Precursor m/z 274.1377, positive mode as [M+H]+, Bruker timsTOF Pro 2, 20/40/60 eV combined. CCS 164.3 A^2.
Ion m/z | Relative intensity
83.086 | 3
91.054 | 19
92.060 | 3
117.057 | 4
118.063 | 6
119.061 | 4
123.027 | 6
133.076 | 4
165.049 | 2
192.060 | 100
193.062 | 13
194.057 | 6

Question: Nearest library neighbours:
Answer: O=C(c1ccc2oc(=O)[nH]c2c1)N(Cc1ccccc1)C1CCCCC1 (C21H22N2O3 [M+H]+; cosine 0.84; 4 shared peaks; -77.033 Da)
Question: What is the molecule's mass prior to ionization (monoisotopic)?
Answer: 273.1300
Question: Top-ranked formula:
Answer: C15H19N3S
Question: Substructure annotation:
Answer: thioether; benzene ring
Question: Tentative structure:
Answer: Cc1ccccc1-n1cnnc1SCC1(C)CCC1
